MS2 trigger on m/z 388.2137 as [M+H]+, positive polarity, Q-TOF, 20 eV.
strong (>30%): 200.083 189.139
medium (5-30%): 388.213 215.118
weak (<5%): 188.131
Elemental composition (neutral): C23H25N5O. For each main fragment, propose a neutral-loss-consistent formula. 215.118 C13H15N2O+, 200.083 C11H10N3O+, 189.139 C12H17N2+. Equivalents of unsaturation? 14. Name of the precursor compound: N-(5-methyl-1-phenyl-1H-pyrazol-4-yl)-1H,2H,3H,4H,5H,11H,11aH-[1,4]diazepino[1,2-a]indole-2-carboxamide. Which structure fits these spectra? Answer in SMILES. Cc1c(NC(=O)N2CCCN3c4ccccc4CC3C2)cnn1-c1ccccc1.
